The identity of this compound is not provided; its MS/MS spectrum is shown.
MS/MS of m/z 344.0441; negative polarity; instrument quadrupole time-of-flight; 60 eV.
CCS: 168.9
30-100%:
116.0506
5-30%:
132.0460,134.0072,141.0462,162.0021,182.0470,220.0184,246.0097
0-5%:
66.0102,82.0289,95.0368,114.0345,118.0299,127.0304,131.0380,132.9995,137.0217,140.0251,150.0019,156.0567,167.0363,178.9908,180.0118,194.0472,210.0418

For [M-H]- the neutral molecule weighs 344.0441 + 1.0073 = 345.0514.
Formula: C12H10F3N5O2S, +1.9 ppm, RDBE 9 (one of 106 candidates at 10 ppm).
Can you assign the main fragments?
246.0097 C9H4N5O2S-, loss of C3H5F3
220.0184 C9H6N3O2S-, loss of C3H3F3N2
180.0118 C8H6NO2S-, loss of C4H3F3N4
162.0021 C8H4NOS-, loss of C4H5F3N4O
134.0072 C7H4NS-, loss of C5H5F3N4O2
116.0506 C8H6N-, loss of C4H3F3N4O2S
Fragment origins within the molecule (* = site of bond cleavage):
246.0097 *c1ccc(C#N)cc1S(=O)(=O)Nc1ncn(*)n1
180.0118 *S(=O)(=O)c1cc(C#N)ccc1C
116.0506 *c1cc(C#N)ccc1C
It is 5-cyano-2-methyl-N-[1-(2,2,2-trifluoroethyl)-1H-1,2,4-triazol-3-yl]benzene-1-sulfonamide, C12H10F3N5O2S; SMILES string c1(S(=O)(=O)Nc2ncn(CC(F)(F)F)n2)cc(C#N)ccc1C.
